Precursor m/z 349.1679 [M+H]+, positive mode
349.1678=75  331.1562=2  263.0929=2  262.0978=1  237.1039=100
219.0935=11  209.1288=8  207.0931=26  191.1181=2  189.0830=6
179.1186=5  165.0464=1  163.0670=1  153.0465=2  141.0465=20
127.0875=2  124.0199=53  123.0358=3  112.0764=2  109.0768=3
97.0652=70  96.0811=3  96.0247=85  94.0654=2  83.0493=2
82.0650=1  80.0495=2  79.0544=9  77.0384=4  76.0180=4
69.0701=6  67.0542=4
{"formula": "C17H21FN4O3", "fragments": "237.1039 C12H14FN2O2+, 97.0652 C6H9O+, 96.0247 C5H3FN+", "rdbe": "9", "smiles": "CC(C)c1noc(C(NC(=O)c2ccc(F)cn2)C2CCOCC2)n1", "instrument": "Bruker timsTOF Pro 2", "collision_energy": "20/40/60 eV combined", "ccs": "183.2"}
